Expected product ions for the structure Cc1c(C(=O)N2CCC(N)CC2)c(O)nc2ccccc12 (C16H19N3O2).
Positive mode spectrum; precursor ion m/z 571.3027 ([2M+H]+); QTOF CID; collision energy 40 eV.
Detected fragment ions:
mz=101.1083 int=25 = C5H13N2+
mz=186.0560 int=186 = C11H8NO2+
mz=269.1287 int=79 = C16H17N2O2+
mz=286.1555 int=1000 = C16H20N3O2+
Ion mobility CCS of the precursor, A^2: 233.7
